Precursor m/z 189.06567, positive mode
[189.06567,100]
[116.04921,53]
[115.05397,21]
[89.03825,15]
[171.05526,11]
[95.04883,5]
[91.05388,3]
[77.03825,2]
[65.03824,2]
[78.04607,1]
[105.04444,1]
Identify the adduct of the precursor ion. [M+H]+. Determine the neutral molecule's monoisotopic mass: 188.0586. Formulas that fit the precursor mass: C10H8N2O2 (-1.0 ppm), C7H12ClF3 (+2.3 ppm), C5H9ClN6 (+3.6 ppm). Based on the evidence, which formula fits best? C10H8N2O2. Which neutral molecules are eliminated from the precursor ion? H2O (water) to 171.05526. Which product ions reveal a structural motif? 77.03825 = phenyl. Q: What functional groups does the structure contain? carboxylic acid, benzene ring, pyrazole. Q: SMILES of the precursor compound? O=C(O)c1cc(-c2ccccc2)n[nH]1. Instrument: Orbitrap ID-X. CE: stepped or merged NCE 20/60.
